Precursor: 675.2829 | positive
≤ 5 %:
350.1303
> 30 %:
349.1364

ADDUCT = [2M+Na]+
FORMULA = C16H23FN2O2S
INSTRUMENT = Bruker timsTOF Pro 2
COLLISION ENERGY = 60 eV
CCS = 271.7
